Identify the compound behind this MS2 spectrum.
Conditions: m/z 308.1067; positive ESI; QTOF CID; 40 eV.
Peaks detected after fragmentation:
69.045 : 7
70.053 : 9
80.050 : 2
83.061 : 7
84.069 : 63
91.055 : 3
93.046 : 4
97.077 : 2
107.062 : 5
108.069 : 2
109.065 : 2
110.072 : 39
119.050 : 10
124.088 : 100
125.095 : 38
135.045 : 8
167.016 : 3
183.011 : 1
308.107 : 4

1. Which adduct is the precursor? [M+H]+
2. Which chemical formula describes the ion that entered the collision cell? C14H18N3O3S+
3. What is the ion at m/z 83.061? C4H7N2+
4. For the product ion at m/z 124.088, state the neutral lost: C8H8O3S
5. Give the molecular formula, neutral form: C14H17N3O3S
6. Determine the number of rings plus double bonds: 8
7. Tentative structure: c12ccc(S(=O)(=O)Nc3cn(C)nc3CC)cc1CCO2
